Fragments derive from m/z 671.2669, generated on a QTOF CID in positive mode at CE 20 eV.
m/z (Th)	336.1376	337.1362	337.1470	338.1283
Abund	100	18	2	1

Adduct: [2M+H]+
Formula: C16H21N3O3S
Fragments: 336.1376 C16H22N3O3S+
